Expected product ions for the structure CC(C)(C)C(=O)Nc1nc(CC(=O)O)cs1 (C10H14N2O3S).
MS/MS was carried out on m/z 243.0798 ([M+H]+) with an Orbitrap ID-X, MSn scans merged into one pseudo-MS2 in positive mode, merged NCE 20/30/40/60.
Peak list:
57.070 ... 100.0 (C4H9+), 197.074 ... 77.1 (C9H13N2OS+), 243.080 ... 74.0 (C10H15N2O3S+), 113.017 ... 15.6 (C4H5N2S+), 70.995 ... 8.4, 44.979 ... 5.9, 41.038 ... 5.2 (C3H5+), 159.022 ... 4.1 (C5H7N2O2S+)
